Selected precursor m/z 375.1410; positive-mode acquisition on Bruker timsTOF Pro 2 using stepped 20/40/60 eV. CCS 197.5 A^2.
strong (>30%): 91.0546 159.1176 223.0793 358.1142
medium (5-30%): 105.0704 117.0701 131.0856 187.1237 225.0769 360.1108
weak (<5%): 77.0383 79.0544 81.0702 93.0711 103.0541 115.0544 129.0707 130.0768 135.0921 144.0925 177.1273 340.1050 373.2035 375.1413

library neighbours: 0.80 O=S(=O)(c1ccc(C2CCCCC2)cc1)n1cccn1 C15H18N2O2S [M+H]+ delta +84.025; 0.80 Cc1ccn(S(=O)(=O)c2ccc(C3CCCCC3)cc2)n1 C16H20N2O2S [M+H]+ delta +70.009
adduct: [M+NH4]+
neutral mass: 357.1069
formula: C16H23NO4S2
fragments: 358.1142 C16H24NO4S2+, 223.0793 C12H15O2S+, 159.1176 C12H15+, 131.0856 C10H11+, 117.0701 C9H9+, 105.0704 C8H9+, 91.0546 C7H7+, 79.0544 C6H7+
rdbe: 6
smiles: O=S1(=O)CCC(NS(=O)(=O)c2ccc(C3CCCCC3)cc2)C1
